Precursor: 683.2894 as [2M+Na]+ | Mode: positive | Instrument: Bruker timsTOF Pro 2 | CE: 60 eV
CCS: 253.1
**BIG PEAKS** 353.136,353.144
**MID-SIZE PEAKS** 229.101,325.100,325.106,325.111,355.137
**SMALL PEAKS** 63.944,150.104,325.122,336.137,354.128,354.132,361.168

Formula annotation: C17H19FN4O2
Predicted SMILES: Cn1c(CNC(=O)C2Cc3cccc(F)c3O2)nnc1C1CCC1
